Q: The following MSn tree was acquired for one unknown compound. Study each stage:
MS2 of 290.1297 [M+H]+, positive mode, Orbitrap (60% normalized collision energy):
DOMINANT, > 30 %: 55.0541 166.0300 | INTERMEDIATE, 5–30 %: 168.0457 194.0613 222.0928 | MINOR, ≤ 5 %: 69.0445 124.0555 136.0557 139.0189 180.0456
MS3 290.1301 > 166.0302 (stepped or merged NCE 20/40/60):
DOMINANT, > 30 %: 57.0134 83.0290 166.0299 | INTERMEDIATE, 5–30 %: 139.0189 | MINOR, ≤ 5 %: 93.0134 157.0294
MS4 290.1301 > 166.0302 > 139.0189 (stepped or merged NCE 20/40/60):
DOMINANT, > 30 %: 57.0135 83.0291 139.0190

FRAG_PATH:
C15H17FN3O2+ -(C7H12N2)-> C8H5FNO2+ -(CHN)-> C7H4FO2+
FORMULA: C15H16FN3O2
SMILES: O=C(O)c1cc(F)cc(N2CCC(n3cccn3)CC2)c1
NAME: 3-(4-(1H-PYRAZOL-1-YL)PIPERIDIN-1-YL)-5-FLUOROBENZOIC ACID
